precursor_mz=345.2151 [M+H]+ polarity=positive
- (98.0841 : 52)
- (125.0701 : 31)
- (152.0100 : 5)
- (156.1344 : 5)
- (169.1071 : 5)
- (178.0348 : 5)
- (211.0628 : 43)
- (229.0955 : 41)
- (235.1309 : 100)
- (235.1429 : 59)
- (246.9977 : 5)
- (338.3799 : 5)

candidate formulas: C18H27F3N2O (+0.8 ppm), C16H24N8O (+1.5 ppm), C18H30F2N2S (-5.7 ppm), C16H29FN4OS (+9.3 ppm); 26 CHNOPSFCl formulas within 10 ppm
formula: C16H24N8O
precursor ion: C16H25N8O+
fragments: 125.0701 C6H9N2O+; 98.0841 C5H10N2+
smiles: n1nc(CNC2CC(=O)N(C)C2c2c(C)nn(C)c2C)n(C2CC2)n1
instrument: Bruker timsTOF Pro 2
collision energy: 20/40/60 eV combined
ccs: 196.9
